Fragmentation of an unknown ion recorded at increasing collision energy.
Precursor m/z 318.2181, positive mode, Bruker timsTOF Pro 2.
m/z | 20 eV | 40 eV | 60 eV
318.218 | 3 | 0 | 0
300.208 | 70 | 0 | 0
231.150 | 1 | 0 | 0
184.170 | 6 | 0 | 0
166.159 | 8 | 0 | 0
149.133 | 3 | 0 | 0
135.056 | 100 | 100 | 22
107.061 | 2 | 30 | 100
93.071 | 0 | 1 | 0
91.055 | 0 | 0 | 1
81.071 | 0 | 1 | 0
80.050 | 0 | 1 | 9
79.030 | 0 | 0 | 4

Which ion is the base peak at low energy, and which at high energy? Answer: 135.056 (C7H7N2O+) and 107.061 (C6H7N2+), respectively.
{"adduct": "[M+H]+", "fragments": "300.208 C18H26N3O+; 135.056 C7H7N2O+; 107.061 C6H7N2+", "formula": "C18H27N3O2", "smiles": "CC1(O)CCCCC1C1CCCN1C(=O)CCc1ccncn1"}
